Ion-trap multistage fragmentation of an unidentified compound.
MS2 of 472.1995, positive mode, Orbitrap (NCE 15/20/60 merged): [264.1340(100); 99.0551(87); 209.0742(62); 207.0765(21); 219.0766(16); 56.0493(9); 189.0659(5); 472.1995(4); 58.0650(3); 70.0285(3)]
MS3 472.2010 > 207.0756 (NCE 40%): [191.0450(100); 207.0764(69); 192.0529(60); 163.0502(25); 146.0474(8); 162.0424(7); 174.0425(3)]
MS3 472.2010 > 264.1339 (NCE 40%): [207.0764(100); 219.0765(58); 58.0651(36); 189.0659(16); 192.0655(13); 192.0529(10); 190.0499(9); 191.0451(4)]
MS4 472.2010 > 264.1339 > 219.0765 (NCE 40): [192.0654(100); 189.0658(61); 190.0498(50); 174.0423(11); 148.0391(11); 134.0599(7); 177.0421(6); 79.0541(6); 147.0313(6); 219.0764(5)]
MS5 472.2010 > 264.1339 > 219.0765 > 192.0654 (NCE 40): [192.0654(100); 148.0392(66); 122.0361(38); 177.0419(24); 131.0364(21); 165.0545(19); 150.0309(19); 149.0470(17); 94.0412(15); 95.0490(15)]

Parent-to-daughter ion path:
C23H30N5O4S+ -(C13H19N3OS)-> C10H11N2O3+
C23H30N5O4S+ -(C10H12N2OS)-> C13H18N3O3+ -(C2H7N)-> C11H11N2O3+ -(CHN)-> C10H10NO3+
Q: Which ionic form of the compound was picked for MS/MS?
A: [M+H]+
Q: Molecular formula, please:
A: C23H29N5O4S
Q: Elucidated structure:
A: CCN(Cc1nc2cc(OC)c(OC)cc2c(=O)[nH]1)C(=O)NCCN1CCc2sccc2C1
